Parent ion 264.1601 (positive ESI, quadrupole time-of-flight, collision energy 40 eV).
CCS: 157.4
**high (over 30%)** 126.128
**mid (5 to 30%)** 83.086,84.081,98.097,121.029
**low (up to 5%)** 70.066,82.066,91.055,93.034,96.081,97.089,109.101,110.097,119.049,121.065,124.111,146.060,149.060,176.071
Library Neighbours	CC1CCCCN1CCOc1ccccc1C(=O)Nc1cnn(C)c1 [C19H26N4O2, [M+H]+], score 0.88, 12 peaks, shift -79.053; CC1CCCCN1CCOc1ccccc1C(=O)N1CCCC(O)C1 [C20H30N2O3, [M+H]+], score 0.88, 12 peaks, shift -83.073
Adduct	[M+H]+
Formula	C15H21NO3
Fragments	126.128 C8H16N+; 121.029 C7H5O2+; 84.081 C5H10N+
Smiles	CC1CCCCN1CCOc1ccccc1C(=O)O
